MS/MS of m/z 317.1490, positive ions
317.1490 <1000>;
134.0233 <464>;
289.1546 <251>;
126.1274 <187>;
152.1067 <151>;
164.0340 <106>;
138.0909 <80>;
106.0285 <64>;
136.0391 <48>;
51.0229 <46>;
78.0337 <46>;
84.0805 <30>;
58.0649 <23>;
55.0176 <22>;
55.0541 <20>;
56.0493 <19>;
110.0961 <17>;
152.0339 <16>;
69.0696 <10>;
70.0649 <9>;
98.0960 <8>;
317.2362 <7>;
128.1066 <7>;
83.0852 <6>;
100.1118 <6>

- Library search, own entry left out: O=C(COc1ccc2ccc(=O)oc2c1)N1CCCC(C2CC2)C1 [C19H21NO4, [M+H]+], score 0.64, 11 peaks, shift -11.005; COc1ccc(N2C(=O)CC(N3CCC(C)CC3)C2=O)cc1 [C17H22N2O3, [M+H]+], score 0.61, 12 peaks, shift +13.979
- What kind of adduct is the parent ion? [M+H]+
- What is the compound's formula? C17H20N2O4
- Exercise: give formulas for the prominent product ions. 289.1546 C16H21N2O3+; 164.0340 C8H6NO3+; 152.1067 C9H14NO+; 138.0909 C8H12NO+; 136.0391 C7H6NO2+; 134.0233 C7H4NO2+; 126.1274 C8H16N+; 106.0285 C6H4NO+
- What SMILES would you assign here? CC1CCN(C2CC(=O)N(c3ccc4c(c3)OCO4)C2=O)CC1
- Instrument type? Orbitrap ID-X, MSn scans merged into one pseudo-MS2
- Collision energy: stepped or merged NCE 15/20/40/45/60
